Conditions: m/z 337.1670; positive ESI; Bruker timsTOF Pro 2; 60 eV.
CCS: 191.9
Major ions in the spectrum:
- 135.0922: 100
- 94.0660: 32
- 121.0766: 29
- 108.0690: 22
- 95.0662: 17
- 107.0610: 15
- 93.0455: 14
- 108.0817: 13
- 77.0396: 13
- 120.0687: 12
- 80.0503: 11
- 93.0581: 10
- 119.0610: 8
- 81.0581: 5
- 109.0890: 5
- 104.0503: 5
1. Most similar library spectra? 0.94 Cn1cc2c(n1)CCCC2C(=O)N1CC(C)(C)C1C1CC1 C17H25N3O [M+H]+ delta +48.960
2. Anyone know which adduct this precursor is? [M+H]+
3. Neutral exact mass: 336.1586
4. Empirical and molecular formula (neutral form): C19H20N4O2
5. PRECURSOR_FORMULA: C19H21N4O2+
6. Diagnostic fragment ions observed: 77.0396 = phenyl
7. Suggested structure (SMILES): N1(C(=O)C2CCCc3nn(C)cc32)CC(Oc2ccc(C#N)cc2)C1
